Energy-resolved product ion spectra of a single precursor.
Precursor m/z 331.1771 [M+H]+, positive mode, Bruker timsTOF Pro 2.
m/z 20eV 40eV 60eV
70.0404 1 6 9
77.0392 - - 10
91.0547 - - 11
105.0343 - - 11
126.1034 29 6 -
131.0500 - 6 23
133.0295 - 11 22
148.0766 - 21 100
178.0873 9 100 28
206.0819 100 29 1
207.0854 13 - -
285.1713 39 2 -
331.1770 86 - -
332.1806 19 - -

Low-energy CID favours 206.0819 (C11H12NO3+), whereas high-energy CID favours 148.0766 (C9H10NO+).
What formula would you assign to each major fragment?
285.1713 C16H21N4O+, 206.0819 C11H12NO3+, 178.0873 C10H12NO2+, 148.0766 C9H10NO+, 133.0295 C8H5O2+, 131.0500 C9H7O+, 126.1034 C6H12N3+, 105.0343 C7H5O+
Suggest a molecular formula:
C17H22N4O3
Top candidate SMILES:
CC(C)Cn1ncnc1CN1CCOc2ccccc2C1C(=O)O
